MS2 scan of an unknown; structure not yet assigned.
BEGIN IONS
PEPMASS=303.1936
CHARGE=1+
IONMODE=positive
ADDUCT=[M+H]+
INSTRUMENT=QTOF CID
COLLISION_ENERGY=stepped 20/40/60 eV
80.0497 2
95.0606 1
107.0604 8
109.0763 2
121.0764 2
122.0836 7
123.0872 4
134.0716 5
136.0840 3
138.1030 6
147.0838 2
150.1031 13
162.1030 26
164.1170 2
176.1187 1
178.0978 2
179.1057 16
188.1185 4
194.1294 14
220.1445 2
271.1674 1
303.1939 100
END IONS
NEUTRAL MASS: 302.1855
PRECURSOR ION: C15H23N6O+
FRAGMENTS: 194.1294 C10H16N3O+; 162.1030 C9H12N3+; 150.1031 C8H12N3+; 122.0836 C7H10N2+; 107.0604 C6H7N2+
FORMULA: C15H22N6O
RDBE: 8
SMILES: CCc1cc(N2CC(OC)CC2c2nc(C)n[nH]2)nc(C)n1
